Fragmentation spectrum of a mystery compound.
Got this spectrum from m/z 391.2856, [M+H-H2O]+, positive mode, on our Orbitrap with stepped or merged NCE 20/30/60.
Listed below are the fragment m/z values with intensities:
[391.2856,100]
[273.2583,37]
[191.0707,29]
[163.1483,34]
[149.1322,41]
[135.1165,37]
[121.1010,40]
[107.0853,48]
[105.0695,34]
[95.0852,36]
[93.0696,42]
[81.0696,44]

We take [M+H-H2O]+, so the intact neutral weighs 391.2856 + 17.0033 = 408.2889 Da.
Tolerance 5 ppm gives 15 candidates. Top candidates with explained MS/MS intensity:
C25H36N4O -0.1 ppm, 93%
C15H34F2N10O +0.9 ppm, 93%
C24H40O5 +3.2 ppm, 100%
The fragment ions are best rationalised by C24H40O5 (delta +3.2 ppm, RDBE 5).
Fragment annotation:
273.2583 C20H33+, loss of C4H6O4
163.1483 C12H19+, loss of C12H20O4
149.1322 C11H17+, loss of C13H22O4
135.1165 C10H15+, loss of C14H24O4
121.1010 C9H13+, loss of C15H26O4
107.0853 C8H11+, loss of C16H28O4
95.0852 C7H11+, loss of C17H28O4
93.0696 C7H9+, loss of C17H30O4
81.0696 C6H9+, loss of C18H30O4
Structural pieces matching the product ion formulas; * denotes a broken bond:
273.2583 *CCC(C)CCC1C(=C)CCC2C(C)(C)C(*)CCC12C
All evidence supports C24H40O5 with the connectivity C=C1CCC2C(C)(C)C(O)CCC2(C)C1CCC(C)CCOC(=O)CCC(=O)O.
Which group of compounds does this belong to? Diterpenoids
